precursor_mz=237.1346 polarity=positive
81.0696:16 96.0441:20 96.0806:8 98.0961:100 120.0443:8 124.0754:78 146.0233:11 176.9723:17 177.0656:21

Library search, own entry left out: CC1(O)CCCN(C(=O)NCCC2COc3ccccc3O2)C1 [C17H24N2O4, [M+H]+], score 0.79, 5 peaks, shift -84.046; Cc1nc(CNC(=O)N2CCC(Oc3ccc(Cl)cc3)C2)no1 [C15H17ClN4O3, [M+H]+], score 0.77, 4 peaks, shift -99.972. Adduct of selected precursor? [M+H-H2O]+. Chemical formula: C11H18N4O3. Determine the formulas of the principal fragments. 124.0754 C7H10NO+, 120.0443 C7H6NO+, 98.0961 C6H12N+, 96.0441 C5H6NO+, 81.0696 C6H9+. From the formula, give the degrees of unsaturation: 5. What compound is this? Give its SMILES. N1(C(=O)NCc2noc(C)n2)CCCC(C)(O)C1. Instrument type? Orbitrap ID-X. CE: NCE 30%.
